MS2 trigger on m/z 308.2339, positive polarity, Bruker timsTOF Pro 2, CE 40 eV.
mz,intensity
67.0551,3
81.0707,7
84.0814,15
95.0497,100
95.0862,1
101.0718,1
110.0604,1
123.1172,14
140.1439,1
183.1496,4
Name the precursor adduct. [M+H]+. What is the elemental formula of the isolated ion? C17H30N3O2+. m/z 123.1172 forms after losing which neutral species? C8H15N3O2. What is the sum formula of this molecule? C17H29N3O2. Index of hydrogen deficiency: 5. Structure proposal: CC(c1ccco1)N(C)C(=O)NC1CC(C)(C)NC(C)(C)C1.
